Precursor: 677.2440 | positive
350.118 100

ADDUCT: [2M+Na]+
FORMULA: C16H19F2NO4
RDBE: 7
INSTRUMENT: Bruker timsTOF Pro 2
COLLISION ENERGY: 20 eV
CCS: 243.0
